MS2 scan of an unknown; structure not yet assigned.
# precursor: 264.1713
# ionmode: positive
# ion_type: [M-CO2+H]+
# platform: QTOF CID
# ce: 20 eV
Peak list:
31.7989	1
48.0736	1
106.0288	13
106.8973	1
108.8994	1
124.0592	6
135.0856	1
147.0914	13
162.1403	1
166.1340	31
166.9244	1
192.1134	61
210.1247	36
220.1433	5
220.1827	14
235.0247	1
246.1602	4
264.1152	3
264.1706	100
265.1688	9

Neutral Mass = 307.1532
Precursor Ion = C14H22N3O2+
Fragments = 220.1827 C13H22N3+; 210.1247 C10H16N3O2+; 192.1134 C10H14N3O+; 166.1340 C9H16N3+; 106.0288 C6H4NO+
Neutral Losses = CO2 (carbon dioxide) to 220.1827
Formula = C15H21N3O4
Rdbe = 7
Groups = carboxylic acid; carbamate; piperidine; imidazole
Smiles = O=C(OCC1CC1)N1CCCC(c2nc(C)c(C(=O)O)[nH]2)C1
